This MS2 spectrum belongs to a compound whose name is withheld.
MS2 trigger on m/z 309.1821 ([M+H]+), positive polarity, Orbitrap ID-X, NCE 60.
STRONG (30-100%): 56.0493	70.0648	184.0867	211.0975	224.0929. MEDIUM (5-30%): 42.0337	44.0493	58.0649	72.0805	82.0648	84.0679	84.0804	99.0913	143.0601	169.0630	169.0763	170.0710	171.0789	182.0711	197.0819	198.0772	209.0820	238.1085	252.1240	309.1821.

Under [M+H]+, neutral M equals 309.1821 - 1.0073 = 308.1748 Da.
We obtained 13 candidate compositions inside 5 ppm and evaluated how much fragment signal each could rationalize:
C13H25FN2O5 +0.2 ppm, 81%
C17H20N6 -0.4 ppm, 100%
C9H24N8O2S +1.7 ppm, 98%
C14H29FN2S2 -2.6 ppm, 81%
Since C17H20N6 explains more fragment intensity than any rival, it was chosen (-0.4 ppm, RDBE 11).
Identify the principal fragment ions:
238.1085 C13H12N5+, loss of C4H9N
224.0929 C12H10N5+, loss of C5H11N
211.0975 C12H11N4+, loss of C5H10N2
197.0819 C11H9N4+, loss of C6H12N2
99.0913 C5H11N2+, loss of C12H10N4
70.0648 C4H8N+, loss of C13H13N5
58.0649 C3H8N+, loss of C14H13N5
56.0493 C3H6N+, loss of C14H15N5
42.0337 C2H4N+, loss of C15H17N5
This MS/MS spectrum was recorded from CN1CCN(c2cc3c(nn2)N2CCN3c3ccccc32)CC1, which has the formula C17H20N6.
